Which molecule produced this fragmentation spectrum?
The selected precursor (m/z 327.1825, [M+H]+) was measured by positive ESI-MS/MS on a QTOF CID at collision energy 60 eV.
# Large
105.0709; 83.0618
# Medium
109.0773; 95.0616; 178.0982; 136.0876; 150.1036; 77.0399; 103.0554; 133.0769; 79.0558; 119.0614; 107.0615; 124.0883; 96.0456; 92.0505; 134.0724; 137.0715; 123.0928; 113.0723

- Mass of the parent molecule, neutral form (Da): 326.1743
- Parent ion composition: C18H23N4O2+
- Which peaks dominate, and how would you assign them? 178.0982 C9H12N3O+; 109.0773 C6H9N2+; 105.0709 C8H9+; 95.0616 C5H7N2+; 83.0618 C4H7N2+
- Which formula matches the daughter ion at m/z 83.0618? C4H7N2+
- Neutral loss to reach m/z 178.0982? C9H11NO
- Which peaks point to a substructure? 77.0399 = phenyl
- Formula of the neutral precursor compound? C18H22N4O2
- Ring/double-bond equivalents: 10
- Predicted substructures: amide; lactam; benzene ring; imidazole
- Title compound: N-[(2R,3R)-2-(1-methyl-1H-imidazol-5-yl)-6-oxopiperidin-3-yl]-2-(2-methylphenyl)acetamide
- Molecular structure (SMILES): Cc1ccccc1CC(=O)NC1CCC(=O)NC1c1cncn1C
